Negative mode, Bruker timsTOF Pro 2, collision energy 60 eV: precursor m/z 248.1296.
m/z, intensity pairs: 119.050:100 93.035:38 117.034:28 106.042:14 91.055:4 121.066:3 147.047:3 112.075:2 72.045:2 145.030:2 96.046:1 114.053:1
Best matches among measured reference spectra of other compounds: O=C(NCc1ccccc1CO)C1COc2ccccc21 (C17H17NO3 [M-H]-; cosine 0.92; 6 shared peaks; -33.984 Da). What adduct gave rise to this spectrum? [M-H]-. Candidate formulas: C14H19NO3 (+1.5 ppm), C12H21F2NS (+2.4 ppm), C7H16FN7O2 (+7.7 ppm), C12H16FN5 (-8.4 ppm); 8 CHNOPSFCl formulas within 10 ppm. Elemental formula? C14H19NO3. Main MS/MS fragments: 119.050 C8H7O-, 106.042 C7H6O-, 93.035 C6H5O-. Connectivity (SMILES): CC1(NC(=O)CCc2ccccc2O)CCOC1.
